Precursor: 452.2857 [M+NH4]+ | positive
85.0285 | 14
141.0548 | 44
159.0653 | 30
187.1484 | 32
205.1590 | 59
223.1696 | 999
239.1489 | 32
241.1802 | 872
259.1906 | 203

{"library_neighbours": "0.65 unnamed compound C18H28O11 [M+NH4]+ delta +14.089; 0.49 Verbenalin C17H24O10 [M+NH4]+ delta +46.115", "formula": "C21H38O9", "precursor_ion": "C21H42NO9+", "class": "Fatty acyl glycosides", "smiles": "COCC1OC(OC(CCCCCC(C)=O)CCCCCC(=O)O)C(O)C(O)C1O", "instrument": "Orbitrap ID-X", "collision_energy": "20% (normalized)"}
